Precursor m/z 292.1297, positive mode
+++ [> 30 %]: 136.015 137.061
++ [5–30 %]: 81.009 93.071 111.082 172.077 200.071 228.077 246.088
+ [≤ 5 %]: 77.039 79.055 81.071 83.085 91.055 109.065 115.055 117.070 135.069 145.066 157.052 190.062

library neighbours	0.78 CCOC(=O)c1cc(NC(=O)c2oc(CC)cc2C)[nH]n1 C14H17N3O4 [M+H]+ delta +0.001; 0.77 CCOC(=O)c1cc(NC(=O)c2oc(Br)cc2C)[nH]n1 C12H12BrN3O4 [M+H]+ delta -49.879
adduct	[M+H]+
candidate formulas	C14H17N3O4 (+1.8 ppm), C9H18ClN7O2 (+4.7 ppm), C9H17F4N3O3 (+6.2 ppm), C13H20F2NO2P (+8.4 ppm), C11H21N3O4S (-9.8 ppm); 24 CHNOPSFCl formulas within 10 ppm
formula	C14H17N3O4
fragments	246.088 C12H12N3O3+, 228.077 C12H10N3O2+, 137.061 C8H9O2+, 136.015 C5H2N3O2+, 111.082 C7H11O+, 93.071 C7H9+, 91.055 C7H7+, 81.009 C3HN2O+
rdbe	8
smiles	CCOC(=O)c1cc(NC(=O)c2cc(C)c(CC)o2)[nH]n1
instrument	Bruker timsTOF Pro 2
collision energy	40 eV
ccs	172.7
